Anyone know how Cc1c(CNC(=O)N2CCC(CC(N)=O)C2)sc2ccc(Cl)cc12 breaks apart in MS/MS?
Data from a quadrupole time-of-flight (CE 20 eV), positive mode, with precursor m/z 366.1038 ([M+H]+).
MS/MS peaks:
+++ (over 30%): 155.0825 / 195.0039 | ++ (5 to 30%): 172.1089 / 184.1090 | + (up to 5%): 129.1028
Ion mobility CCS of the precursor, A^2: 183.4
